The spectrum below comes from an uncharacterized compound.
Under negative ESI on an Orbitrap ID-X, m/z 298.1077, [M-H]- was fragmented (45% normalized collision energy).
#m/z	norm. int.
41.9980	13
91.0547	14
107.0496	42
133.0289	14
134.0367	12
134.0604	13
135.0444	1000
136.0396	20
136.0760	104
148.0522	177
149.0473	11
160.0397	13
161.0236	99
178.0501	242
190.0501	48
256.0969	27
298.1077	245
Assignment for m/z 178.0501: C9H8NO3-. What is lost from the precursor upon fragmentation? C9H6O3 (a caffeoyl unit) to 136.0760. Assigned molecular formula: C17H17NO4. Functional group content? amide, phenol, benzene ring. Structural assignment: Oc1ccc(CCNC(=O)C=Cc2ccc(O)c(O)c2)cc1. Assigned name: n-trans-caffeoyltyramine.
